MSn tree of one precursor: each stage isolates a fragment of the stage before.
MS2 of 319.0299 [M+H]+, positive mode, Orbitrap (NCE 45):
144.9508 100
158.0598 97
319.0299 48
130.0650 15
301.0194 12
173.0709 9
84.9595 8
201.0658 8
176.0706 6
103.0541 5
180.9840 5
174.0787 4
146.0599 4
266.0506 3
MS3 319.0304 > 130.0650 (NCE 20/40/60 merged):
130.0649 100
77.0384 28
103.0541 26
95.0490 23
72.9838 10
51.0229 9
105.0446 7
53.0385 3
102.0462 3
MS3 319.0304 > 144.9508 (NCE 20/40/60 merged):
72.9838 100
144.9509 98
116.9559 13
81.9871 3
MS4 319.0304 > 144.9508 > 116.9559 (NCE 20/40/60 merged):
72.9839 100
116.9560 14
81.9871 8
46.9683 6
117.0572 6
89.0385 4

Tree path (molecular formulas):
C15H12ClN2O2S+ -(C6H4ClNO2S)-> C9H8N+
C15H12ClN2O2S+ -(C10H10N2O)-> C5H2ClOS+ -(CO)-> C4H2ClS+
formula	C15H11ClN2O2S
smiles	c1(Cl)ccc(C(=O)NCc2cncc(-c3ccoc3)c2)s1
